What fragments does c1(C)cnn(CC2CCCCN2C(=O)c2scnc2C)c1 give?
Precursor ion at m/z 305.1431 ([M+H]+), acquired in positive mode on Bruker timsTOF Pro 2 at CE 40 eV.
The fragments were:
LARGE [>30%] at m/z 126.001 [C5H4NOS+]; 151.087; 223.090 [C11H15N2OS+].
MEDIUM [5-30%] at m/z 82.065 [C5H8N+]; 98.096 [C6H12N+]; 112.022; 136.087 [C7H10N3+].
Collision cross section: 170.7
